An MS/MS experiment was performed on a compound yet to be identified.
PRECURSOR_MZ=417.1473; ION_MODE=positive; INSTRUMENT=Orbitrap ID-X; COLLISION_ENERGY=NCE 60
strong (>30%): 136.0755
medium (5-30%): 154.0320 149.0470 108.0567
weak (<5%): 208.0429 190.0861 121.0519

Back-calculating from [M+H]+, 417.1473 - 1.0073 yields a neutral mass of 416.1400 Da.
How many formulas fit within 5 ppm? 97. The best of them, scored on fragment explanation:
C16H25ClN6O3S +0.7 ppm, 100%
C19H26F2N2O2S2 -0.8 ppm, 98%
C15H25N6O4PS +1.1 ppm, 100%
C21H24N2O5S -1.4 ppm, 100%
Candidate C21H24N2O5S preferred (-1.4 ppm, RDBE 11); candidates such as C16H25ClN6O3S achieve the same coverage only with more heteroatom kinds.
Observed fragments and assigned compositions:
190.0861 C11H12NO2+, loss of C10H13NO3S
154.0320 C7H8NOS+, loss of C14H17NO4
149.0470 C8H7NO2+, loss of C13H18NO3S
136.0755 C8H10NO+, loss of C13H15NO4S
108.0567 C7H8O+, loss of C14H17N2O4S
Structural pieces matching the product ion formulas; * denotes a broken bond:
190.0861 *C1CC(=O)N(c2ccc(OC)cc2)C1
149.0470 *C(=O)N(*)c1ccc(OC)cc1
136.0755 *CN(*)c1ccc(OC)cc1
108.0567 *c1ccc(OC)cc1
Hence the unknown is CCOC(=O)c1cc(CC)sc1NC(=O)C1CC(=O)N(c2ccc(OC)cc2)C1, corresponding to C21H24N2O5S.
Closely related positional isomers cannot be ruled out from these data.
